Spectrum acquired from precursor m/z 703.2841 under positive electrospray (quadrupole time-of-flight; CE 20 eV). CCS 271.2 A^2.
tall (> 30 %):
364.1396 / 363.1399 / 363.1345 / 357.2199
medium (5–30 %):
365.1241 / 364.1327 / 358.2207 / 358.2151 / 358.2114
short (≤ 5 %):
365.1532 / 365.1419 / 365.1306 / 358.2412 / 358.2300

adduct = [2M+Na]+
formula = C16H24N2O4S
rdbe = 6
